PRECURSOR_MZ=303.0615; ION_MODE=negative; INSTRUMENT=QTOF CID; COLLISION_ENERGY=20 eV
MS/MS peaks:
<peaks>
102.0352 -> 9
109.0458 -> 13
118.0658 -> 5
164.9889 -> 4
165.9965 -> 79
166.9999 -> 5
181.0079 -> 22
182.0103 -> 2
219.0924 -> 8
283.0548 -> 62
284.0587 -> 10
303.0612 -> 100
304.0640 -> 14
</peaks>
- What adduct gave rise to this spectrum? [M-H]-
- Which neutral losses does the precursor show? FH (hydrogen fluoride) to 283.0548
- Predicted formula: C15H13FN2O2S
- Rings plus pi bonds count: 10
- Functional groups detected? nitrile, sulfonamide, benzene ring, aryl fluoride
- SMILES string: N#Cc1cccc(S(=O)(=O)NCCc2ccccc2F)c1
